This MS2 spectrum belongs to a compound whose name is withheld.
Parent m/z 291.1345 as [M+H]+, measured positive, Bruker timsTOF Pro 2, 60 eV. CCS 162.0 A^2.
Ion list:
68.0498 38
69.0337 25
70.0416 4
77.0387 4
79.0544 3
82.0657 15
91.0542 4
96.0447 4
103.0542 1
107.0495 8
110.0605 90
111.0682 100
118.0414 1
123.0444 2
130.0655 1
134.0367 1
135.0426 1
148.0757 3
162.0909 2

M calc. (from [M+H]+): 291.1345 - 1.0073 = 290.1272 Da
10 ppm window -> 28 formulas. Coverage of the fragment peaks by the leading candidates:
C15H18N2O4 +2.0 ppm, 98%
C13H15FN6O -6.6 ppm, 99%
C8H15FN8O3 +7.3 ppm, 100%
Coverage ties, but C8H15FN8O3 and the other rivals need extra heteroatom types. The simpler C15H18N2O4 is right (+2.0 ppm; RDBE 8).
Explaining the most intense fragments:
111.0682 C6H9NO+, loss of C9H10NO3
110.0605 C6H8NO+, loss of C9H11NO3
107.0495 C7H7O+, loss of C8H12N2O3
82.0657 C5H8N+, loss of C10H11NO4
68.0498 C4H6N+, loss of C11H13NO4
Conclusion: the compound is O=C(N)C(C)Oc1ccc(OCc2nc(C)c(C)o2)cc1, formula C15H18N2O4.
